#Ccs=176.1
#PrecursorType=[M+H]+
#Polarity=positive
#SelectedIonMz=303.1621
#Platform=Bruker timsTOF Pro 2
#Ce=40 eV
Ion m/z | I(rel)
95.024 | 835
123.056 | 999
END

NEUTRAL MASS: 302.1543
FRAGMENTS: 123.056 C6H7N2O+; 95.024 C4H3N2O+
FORMULA: C16H19FN4O
SMILES: CCn1cc(C(=O)N2CCN(c3ccc(F)cc3)CC2)cn1
